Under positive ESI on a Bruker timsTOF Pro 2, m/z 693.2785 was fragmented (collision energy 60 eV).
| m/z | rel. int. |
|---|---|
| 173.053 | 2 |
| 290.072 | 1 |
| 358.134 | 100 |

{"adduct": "[2M+Na]+", "formula": "C20H18FN3O", "name": "N-cyclopentyl-6-fluoro-N-(pyridin-2-yl)quinoline-8-carboxamide", "smiles": "O=C(c1cc(F)cc2cccnc12)N(c1ccccn1)C1CCCC1"}
